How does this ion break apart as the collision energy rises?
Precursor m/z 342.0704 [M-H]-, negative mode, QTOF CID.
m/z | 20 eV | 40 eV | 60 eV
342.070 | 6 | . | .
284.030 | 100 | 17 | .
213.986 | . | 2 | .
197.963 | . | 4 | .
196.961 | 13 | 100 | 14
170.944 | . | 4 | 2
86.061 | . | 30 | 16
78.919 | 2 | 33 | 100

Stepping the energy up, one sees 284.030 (C12H15BrNO2-) lose its lead to 78.919 (Br-).
Main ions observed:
284.030 C12H15BrNO2-; 196.961 C8H6BrO-; 86.061 C4H8NO-; 78.919 Br-
State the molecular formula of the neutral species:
C15H22BrNO3
Connectivity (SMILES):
CC(C)C(=O)NC(C)c1ccc(Br)cc1OCCCO
